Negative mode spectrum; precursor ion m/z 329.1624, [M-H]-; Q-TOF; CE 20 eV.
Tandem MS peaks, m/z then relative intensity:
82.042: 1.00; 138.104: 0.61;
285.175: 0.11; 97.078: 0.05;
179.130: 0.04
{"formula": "C17H22N4O3", "smiles": "CC(C)Cn1ncnc1CN1CCOc2ccccc2C1C(=O)O"}
